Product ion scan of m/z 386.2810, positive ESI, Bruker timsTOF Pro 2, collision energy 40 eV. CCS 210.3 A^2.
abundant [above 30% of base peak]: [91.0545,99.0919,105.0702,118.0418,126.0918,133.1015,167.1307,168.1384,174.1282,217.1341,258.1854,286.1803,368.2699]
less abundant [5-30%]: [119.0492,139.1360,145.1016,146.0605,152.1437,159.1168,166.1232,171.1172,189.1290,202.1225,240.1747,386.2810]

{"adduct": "[M+H]+", "candidate_formulas": "C23H35N3O2 (+2.1 ppm), C20H39ClF3N (+3.7 ppm), C18H35F4N3O (+5.4 ppm), C19H31N9 (+9.0 ppm); 23 CHNOPSFCl formulas within 10 ppm", "formula": "C23H35N3O2", "precursor_ion": "C23H36N3O2+", "fragments": "286.1803 C18H24NO2+; 217.1341 C13H17N2O+; 168.1384 C10H18NO+; 99.0919 C5H11N2+; 91.0545 C7H7+", "smiles": "CN1CCN(Cc2ccc(C(=O)N3CC(C)(C)OC4(CCCC4)C3)cc2)CC1"}
